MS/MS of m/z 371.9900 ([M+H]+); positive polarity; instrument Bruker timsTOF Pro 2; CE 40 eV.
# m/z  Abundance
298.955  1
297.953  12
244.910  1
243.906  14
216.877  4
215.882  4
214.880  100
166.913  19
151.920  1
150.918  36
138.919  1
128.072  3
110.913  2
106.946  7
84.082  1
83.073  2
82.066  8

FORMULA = C12H15Cl2NO4S2
SMILES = CCOC(=O)C1CCN(S(=O)(=O)c2cc(Cl)sc2Cl)CC1
